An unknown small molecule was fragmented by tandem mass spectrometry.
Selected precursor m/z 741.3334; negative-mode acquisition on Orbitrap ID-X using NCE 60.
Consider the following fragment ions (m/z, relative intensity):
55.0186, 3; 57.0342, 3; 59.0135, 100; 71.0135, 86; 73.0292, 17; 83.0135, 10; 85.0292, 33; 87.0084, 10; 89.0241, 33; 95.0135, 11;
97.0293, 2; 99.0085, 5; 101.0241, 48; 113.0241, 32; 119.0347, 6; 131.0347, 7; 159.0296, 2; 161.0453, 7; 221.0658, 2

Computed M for [M+HCOO]-: 741.3334 - 44.9982 = 696.3352
Exam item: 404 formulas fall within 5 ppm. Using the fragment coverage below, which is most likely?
C33H48N10O3S2 0.0 ppm, 100%
C31H56F4O8S2 -0.1 ppm, 100%
C25H50F2N6O14 -0.2 ppm, 100%
C35H52O14 -0.7 ppm, 100%
Tie-break: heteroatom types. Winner C35H52O14 (-0.7 ppm, RDBE 10); runner-up C33H48N10O3S2 needs more element kinds.
Formulas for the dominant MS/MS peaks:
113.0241 C5H5O3-, loss of C31H48O13; hexuronic-acid or hexose ring fragment
101.0241 C4H5O3-, loss of C32H48O13
89.0241 C3H5O3-, loss of C33H48O13
85.0292 C4H5O2-, loss of C32H48O14
73.0292 C3H5O2-, loss of C33H48O14
71.0135 C3H3O2-, loss of C33H50O14
59.0135 C2H3O2-, loss of C34H50O14; acetate or sugar cross-ring ion
Likely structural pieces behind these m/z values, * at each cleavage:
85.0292 *C1=CC(=O)OC1
The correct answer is Xysmalorin, C35H52O14, SMILES CC12CCC(OC3OC(CO)C(O)C(O)C3OC3OC(CO)C(O)C(O)C3O)CC1=CCC1C2CCC2(C)C(C3=CC(=O)OC3)CCC12O.
Biosynthetic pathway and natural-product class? Terpenoids; Steroids; Cardenolides
